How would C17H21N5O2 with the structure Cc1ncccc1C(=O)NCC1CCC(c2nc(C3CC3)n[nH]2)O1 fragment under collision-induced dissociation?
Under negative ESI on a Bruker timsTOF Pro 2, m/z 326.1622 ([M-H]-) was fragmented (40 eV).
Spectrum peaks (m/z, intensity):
+++, > 30 %: m/z 148.088 [C8H10N3-]
++, 5–30 %: m/z 92.051 [C6H6N-], 134.072 [C7H8N3-], 177.067 [C9H9N2O2-]
+, ≤ 5 %: m/z 84.010 [C3H2NO2-], 147.080, 161.071 [C9H9N2O-], 197.026
